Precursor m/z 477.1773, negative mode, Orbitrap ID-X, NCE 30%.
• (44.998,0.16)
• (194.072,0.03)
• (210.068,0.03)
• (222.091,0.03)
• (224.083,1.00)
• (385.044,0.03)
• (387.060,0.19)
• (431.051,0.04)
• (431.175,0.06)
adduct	[M+HCOO]-
candidate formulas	C11H26ClF5N8O2 (+0.8 ppm), C24H24N4O4 (-1.5 ppm), C12H27F2N8O5P (-4.4 ppm), C24H29FO4S (+4.7 ppm), C20H31F2N2O2PS (-4.8 ppm); 83 CHNOPSFCl formulas within 5 ppm
formula	C24H24N4O4
fragments	222.091 C13H10N4-, 194.072 C12H8N3-
